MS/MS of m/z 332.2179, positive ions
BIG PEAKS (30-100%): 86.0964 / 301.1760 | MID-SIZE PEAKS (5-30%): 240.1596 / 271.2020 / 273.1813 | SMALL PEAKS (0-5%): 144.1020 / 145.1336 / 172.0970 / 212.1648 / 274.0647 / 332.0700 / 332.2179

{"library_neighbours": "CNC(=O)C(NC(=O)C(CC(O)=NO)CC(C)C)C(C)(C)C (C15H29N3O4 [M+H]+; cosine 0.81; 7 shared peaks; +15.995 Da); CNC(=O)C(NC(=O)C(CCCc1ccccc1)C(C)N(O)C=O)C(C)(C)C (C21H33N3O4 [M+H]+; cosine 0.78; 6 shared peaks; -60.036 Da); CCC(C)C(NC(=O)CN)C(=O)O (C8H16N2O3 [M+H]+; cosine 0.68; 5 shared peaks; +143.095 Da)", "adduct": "[M+H]+", "neutral_mass": "331.2107", "formula": "C15H29N3O5", "fragments": "301.1760 C14H25N2O5+; 273.1813 C13H25N2O4+; 271.2020 C14H27N2O3+; 240.1596 C13H22NO3+; 212.1648 C12H22NO2+; 145.1336 C7H17N2O+; 86.0964 C5H12N+", "neutral_losses": "CH5N (methylamine) to 301.1760", "class": "Organooxygen compounds / Alcohols and polyols", "smiles": "CNC(=O)C(NC(=O)C(CC(C)C)C(O)C(=O)NO)C(C)(C)C", "name": "Marimastat", "instrument": "Orbitrap ID-X", "collision_energy": "15% (normalized)"}
